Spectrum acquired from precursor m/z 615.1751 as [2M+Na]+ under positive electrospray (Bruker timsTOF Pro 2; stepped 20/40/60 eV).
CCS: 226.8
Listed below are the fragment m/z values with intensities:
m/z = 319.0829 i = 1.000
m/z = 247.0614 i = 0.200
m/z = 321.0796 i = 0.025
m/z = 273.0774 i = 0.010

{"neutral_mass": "296.0928", "formula": "C14H17ClN2O3", "rdbe": "7"}
